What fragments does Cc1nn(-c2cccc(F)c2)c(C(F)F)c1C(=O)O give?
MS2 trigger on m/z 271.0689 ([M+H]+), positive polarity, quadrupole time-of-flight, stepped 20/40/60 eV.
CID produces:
271.069 <1000> 187.067 <132> 203.062 <109> 95.030 <94> 207.073 <73> 133.045 <51> 227.080 <46> 231.057 <41>
